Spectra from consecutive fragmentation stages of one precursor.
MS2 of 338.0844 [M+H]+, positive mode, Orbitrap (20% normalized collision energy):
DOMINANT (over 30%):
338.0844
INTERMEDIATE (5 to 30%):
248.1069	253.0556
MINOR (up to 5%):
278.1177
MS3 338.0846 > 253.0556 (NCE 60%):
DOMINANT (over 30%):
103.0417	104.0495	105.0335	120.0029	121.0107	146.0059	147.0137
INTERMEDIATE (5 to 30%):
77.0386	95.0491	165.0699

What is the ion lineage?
C19H16NO3S+ -(C4H5O2)-> C15H11NOS+
formula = C19H15NO3S
smiles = O=C1OCCC1Sc1nc(-c2ccccc2)c(-c2ccccc2)o1
